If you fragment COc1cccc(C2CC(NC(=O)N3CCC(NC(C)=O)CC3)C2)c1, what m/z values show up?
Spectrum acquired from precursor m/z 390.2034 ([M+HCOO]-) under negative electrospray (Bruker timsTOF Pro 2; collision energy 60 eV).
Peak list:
Abundant, > 30 % | 141.1029
Less abundant, 5–30 % | 228.0805, 228.0757, 213.0474, 200.0842, 84.0456
